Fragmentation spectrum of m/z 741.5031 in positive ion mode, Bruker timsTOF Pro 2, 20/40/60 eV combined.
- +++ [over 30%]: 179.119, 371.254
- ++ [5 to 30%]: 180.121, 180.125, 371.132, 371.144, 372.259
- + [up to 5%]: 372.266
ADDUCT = [2M+H]+
FORMULA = C20H30N6O
FRAGMENTS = 371.254 C20H31N6O+; 179.119 C10H15N2O+
GROUPS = amide, piperidine, pyrazole
SMILES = Cc1c(C(=O)N2CCC(N(C)c3cccnn3)CC2)cnn1CCC(C)C
